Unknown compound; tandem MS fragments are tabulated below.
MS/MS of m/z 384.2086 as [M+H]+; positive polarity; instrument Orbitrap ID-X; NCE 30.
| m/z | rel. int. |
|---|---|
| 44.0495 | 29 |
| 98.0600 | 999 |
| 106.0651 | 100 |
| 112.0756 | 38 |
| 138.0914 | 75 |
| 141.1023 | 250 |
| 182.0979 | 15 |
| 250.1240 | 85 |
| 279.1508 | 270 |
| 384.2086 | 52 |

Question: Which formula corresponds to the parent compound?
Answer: C22H26FN3O2
Question: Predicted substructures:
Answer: lactam, tertiary amine, aniline nitrogen, benzene ring, piperidine, aryl fluoride
Question: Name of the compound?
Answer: Spiramide
Question: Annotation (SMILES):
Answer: O=C1NCN(c2ccccc2)C12CCN(CCCOc1ccc(F)cc1)CC2
Question: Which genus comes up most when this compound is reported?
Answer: Spiraea
